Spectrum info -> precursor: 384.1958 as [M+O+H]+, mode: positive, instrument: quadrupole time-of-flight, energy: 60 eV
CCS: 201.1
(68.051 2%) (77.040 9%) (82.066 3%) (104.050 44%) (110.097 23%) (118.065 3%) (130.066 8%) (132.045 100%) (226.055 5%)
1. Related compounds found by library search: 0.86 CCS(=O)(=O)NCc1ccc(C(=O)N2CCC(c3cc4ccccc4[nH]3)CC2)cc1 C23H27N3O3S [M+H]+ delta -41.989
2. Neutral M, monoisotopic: 367.1930
3. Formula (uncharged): C18H29N3O3S
4. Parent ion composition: C18H30N3O4S+
5. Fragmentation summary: 226.055 C10H12NO3S+; 132.045 C8H6NO+; 130.066 C9H8N+; 110.097 C7H12N+; 104.050 C7H6N+; 82.066 C5H8N+; 77.040 C6H5+
6. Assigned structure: N(C(=O)c1ccc(CNS(=O)(=O)CC)cc1)C1CN(C(C)C)CC1C
